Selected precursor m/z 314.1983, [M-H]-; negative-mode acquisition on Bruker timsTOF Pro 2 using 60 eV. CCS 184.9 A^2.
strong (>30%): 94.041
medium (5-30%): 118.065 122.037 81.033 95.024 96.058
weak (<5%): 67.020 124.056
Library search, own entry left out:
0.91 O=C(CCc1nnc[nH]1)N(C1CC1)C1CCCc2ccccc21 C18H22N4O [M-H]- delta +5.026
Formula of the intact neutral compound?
C17H25N5O
Determine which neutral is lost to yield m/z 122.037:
C12H20N2
Common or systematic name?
N-({4-[(dimethylamino)methyl]phenyl}methyl)-N-ethyl-3-(4H-1,2,4-triazol-3-yl)propanamide
Annotated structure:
CCN(Cc1ccc(CN(C)C)cc1)C(=O)CCc1nnc[nH]1
